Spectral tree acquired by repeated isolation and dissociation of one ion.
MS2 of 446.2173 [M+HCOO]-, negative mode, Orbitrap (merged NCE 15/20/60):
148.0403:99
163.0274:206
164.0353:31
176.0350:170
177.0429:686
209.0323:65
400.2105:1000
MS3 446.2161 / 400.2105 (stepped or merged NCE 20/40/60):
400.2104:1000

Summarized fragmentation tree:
C24H32NO7-, minus CH2O2 gives C23H30NO5-
{"formula": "C23H31NO5", "class": "Isoindolines", "name": "Chartarlactam J", "smiles": "CC1CCC2C(C)(C)C(O)C(O)CC2(C)C12Cc1c(O)cc3c(c1O2)CNC3=O", "main_genus": "Stachybotrys"}
